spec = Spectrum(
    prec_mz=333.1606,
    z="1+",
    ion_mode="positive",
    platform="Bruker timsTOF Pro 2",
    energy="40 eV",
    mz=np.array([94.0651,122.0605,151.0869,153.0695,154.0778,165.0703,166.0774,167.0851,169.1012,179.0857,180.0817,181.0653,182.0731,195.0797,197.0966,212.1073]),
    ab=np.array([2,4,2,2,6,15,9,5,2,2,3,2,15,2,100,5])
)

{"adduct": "[M+H]+", "candidate_formulas": "C9H23F2N6O3P (-1.2 ppm), C21H20N2O2 (+2.5 ppm), C10H26ClFN6OS (-8.5 ppm); 53 CHNOPSFCl formulas within 10 ppm", "formula": "C21H20N2O2", "fragments": "197.0966 C14H13O+, 182.0731 C13H10O+, 166.0774 C13H10+, 165.0703 C13H9+, 154.0778 C12H10+", "groups": "amide; methoxy; benzene ring; pyridine", "smiles": "COc1ccc(C(NC(=O)c2ccc(C)nc2)c2ccccc2)cc1"}
